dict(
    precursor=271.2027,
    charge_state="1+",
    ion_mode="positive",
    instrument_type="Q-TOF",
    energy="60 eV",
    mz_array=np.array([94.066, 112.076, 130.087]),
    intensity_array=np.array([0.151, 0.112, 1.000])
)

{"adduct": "[M+H]+", "neutral_mass": "270.1943", "formula": "C14H26N2O3", "smiles": "CC1CCC(NC(=O)C(C)N2CC(O)C(O)C2)CC1"}
